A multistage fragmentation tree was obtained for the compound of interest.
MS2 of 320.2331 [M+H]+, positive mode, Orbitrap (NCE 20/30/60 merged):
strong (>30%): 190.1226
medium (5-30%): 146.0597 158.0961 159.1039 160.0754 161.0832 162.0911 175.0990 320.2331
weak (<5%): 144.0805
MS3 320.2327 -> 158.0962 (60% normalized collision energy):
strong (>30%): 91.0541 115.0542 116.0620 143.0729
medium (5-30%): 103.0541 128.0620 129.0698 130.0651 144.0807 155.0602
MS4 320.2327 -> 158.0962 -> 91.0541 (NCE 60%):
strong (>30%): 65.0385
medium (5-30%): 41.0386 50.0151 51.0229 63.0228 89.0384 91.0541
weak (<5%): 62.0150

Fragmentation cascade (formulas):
C18H30N3O2+ -(C7H18N2O2)-> C11H12N+ -(C4H5N)-> C7H7+
formula	C18H29N3O2
smiles	COc1c(N)ccc2c1CCCC(N1CCN(CCO)CC1)C2
